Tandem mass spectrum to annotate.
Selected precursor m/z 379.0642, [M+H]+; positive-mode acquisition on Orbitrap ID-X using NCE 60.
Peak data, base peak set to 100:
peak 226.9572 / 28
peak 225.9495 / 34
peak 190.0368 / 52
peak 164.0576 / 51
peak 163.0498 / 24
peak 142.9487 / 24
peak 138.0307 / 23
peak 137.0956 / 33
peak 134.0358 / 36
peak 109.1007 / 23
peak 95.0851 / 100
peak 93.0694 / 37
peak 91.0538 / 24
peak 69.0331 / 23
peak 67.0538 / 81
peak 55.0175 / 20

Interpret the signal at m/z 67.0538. C5H7+. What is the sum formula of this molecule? C17H19BrN2O3. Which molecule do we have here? N'-[(E)-(6-bromo-1,3-benzodioxol-5-yl)methylidene]-1-methylbicyclo[4.1.0]heptane-7-carbohydrazide. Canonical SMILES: CC12CCCCC1C2C(=O)NN=Cc1cc2c(cc1Br)OCO2.
